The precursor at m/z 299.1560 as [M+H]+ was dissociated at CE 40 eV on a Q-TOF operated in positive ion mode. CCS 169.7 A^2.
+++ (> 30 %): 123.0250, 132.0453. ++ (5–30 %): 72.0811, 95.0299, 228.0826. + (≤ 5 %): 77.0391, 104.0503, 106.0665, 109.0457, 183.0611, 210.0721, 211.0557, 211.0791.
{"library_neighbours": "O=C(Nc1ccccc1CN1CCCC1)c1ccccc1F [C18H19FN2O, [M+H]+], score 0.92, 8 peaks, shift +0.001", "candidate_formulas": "C18H19FN2O (+2.0 ppm), C10H23FN4O3S (+4.1 ppm), C17H24ClFO (-4.2 ppm), C13H28ClO3P (+7.6 ppm); 27 CHNOPSFCl formulas within 10 ppm", "formula": "C18H19FN2O", "fragments": "228.0826 C14H11FNO+; 132.0453 C8H6NO+; 123.0250 C7H4FO+; 95.0299 C6H4F+; 72.0811 C4H10N+", "neutral_losses": "C4H9N (pyrrolidine) to 228.0826", "groups": "amide, tertiary amine, benzene ring, pyrrolidine, aryl fluoride", "smiles": "O=C(Nc1ccccc1CN1CCCC1)c1cccc(F)c1"}
